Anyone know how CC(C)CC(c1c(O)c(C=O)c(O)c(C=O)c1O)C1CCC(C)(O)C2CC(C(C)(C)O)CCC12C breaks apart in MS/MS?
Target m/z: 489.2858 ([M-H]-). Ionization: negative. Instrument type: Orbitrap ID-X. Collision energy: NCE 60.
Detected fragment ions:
165.0189=0.07 = C8H5O4-
179.0348=0.02 = C9H7O4-
193.0137=0.05 = C9H5O5-
205.0135=0.15 = C10H5O5-
207.0292=1.00 = C10H7O5-
220.0369=0.03 = C11H8O5-
373.2734=0.04 = C24H37O3-
487.2708=0.04
489.2846=0.06 = C28H41O7-
